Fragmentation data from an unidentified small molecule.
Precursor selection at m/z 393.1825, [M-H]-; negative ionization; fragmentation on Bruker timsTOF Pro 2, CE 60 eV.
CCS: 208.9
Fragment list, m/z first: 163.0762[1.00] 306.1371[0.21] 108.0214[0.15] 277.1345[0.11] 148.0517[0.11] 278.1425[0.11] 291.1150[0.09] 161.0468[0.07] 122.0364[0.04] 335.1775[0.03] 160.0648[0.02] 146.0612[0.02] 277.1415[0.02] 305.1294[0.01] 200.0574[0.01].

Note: [M-H]- assumed; M = 393.1825 + 1.0073 = 394.1898 Da.
Elemental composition C23H26N2O4 (+1.3 ppm, RDBE 12), picked from 89 formulas within 10 ppm.
Fragment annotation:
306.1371 C19H18N2O2-, loss of C4H7O2
291.1150 C18H15N2O2-, loss of C5H10O2
277.1345 C18H17N2O-, loss of C5H8O3
163.0762 C10H11O2-, loss of C13H14N2O2
161.0468 C9H7NO2-, loss of C14H18NO2
148.0517 C9H8O2-, loss of C14H17N2O2
122.0364 C7H6O2-, loss of C16H19N2O2
108.0214 C6H4O2-, loss of C17H21N2O2
Fragments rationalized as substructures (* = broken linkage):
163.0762 *Oc1cccc2c1OC(C)(C)C2
The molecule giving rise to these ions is CCN1C(=O)CCc2cc(NC(=O)COc3cccc4c3OC(C)(C)C4)ccc21 (C23H26N2O4).
